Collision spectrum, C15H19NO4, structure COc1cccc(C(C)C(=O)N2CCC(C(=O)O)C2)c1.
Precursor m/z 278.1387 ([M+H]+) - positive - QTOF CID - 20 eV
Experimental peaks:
Product m/z	rel_int	Annotation
135.081	100	C9H11O+
116.072	83	C5H10NO2+
278.140	56	C15H20NO4+
98.061	13	C5H8NO+
105.071	3	C8H9+
CCS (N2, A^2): 164.6
